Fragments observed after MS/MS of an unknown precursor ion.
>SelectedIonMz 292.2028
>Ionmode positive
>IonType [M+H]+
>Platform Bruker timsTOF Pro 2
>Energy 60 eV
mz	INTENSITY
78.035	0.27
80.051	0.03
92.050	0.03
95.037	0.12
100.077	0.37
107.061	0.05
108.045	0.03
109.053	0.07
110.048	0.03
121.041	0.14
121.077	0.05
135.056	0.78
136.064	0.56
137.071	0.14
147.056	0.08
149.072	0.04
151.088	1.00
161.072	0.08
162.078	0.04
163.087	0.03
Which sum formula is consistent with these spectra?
C16H25N3O2
What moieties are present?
methoxy; tertiary amine; aniline nitrogen; pyridine; piperidine; morpholine
Please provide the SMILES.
COc1cccnc1N1CCCC(CN2CCOCC2)C1
Putative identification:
4-{[(3R)-1-(3-methoxypyridin-2-yl)piperidin-3-yl]methyl}morpholine
